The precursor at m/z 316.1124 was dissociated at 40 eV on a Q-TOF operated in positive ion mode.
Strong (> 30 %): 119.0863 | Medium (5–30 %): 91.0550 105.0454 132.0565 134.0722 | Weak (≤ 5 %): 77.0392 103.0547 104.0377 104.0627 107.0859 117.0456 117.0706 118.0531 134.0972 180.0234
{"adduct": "[M+H]+", "neutral_mass": "315.1041", "precursor_ion": "C16H18N3O2S+", "fragments": "134.0722 C7H8N3+, 119.0863 C9H11+, 91.0550 C7H7+", "diagnostic_ions": "91.0550 = benzyl/tropylium", "formula": "C16H17N3O2S", "rdbe": "10", "groups": "nitrile; sulfonamide; benzene ring; pyridine", "smiles": "Cc1ccc(CS(=O)(=O)NCc2cncc(C#N)c2)cc1C"}
